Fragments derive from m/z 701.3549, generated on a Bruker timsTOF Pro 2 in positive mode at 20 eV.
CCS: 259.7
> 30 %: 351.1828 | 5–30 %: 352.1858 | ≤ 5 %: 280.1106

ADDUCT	[2M+H]+
NEUTRAL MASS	350.1743
FORMULA	C20H22N4O2
FRAGMENTS	351.1828 C20H23N4O2+
